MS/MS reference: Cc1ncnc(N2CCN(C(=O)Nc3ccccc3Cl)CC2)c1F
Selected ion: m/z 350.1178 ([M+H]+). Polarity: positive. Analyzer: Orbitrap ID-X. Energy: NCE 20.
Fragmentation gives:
>30%:
350.117 [C16H18ClFN5O+]
5-30%:
197.120 [C9H14FN4+], 223.099 [C10H12FN4O+]
<5%:
154.077 [C7H9FN3+]
